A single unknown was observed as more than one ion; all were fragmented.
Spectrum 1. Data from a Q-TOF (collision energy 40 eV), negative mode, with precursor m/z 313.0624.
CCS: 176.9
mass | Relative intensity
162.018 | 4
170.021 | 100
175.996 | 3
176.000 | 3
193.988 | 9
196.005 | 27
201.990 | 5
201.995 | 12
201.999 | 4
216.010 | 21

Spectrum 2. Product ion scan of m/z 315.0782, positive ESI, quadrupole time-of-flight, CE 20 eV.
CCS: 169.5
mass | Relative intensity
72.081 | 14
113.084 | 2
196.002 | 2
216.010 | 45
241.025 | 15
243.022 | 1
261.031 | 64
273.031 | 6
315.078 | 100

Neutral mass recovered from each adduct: 314.0697 from 313.0624 as [M-H]-; 314.0709 from 315.0782 as [M+H]+.
Chemical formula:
C14H13F3N2OS
Peak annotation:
from the [M-H]- precursor, 216.010 C9H5F3NS-; 201.995 C8H3F3NS-; 193.988 C9H2F2NS-; 170.021 C8H3F3N-
What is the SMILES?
N#Cc1ccc(SCC(=O)NCC2CC2)cc1C(F)(F)F
